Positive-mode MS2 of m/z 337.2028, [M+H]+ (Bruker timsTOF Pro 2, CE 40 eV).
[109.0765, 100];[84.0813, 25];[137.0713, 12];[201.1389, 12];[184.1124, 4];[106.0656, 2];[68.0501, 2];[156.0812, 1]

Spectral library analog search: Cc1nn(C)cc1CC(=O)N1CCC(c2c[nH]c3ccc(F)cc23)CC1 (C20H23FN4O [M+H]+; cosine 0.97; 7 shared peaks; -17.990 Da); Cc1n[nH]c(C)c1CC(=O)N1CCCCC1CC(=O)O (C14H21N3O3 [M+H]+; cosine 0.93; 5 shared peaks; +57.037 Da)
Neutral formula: C20H24N4O
Write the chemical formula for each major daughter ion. 201.1389 C13H17N2+, 184.1124 C13H14N+, 137.0713 C7H9N2O+, 109.0765 C6H9N2+, 84.0813 C5H10N+
rdbe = 11
Functional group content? amide, benzene ring, indole, piperidine, pyrazole
Suggested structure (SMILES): Cc1n[nH]c(C)c1CC(=O)N1CCC(c2c[nH]c3ccccc23)CC1
